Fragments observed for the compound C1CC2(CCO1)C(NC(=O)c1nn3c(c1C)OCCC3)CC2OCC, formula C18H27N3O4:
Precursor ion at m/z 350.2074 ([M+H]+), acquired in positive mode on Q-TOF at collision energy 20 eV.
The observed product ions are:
s 30-100% at m/z 350.208 / 165.066 / 304.166.
m 5-30% at m/z 182.093 / 123.081.
w 0-5% at m/z 169.123 / 286.155 / 194.093 / 274.155.
